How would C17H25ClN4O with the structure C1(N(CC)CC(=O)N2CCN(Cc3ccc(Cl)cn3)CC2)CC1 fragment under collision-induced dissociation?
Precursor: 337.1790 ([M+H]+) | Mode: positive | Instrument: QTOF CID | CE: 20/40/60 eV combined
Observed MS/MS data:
#m/z;Abund
70.065;0.05
72.081;0.07
98.097;1.00
100.112;0.87
126.092;0.29
257.128;0.12
337.180;0.52
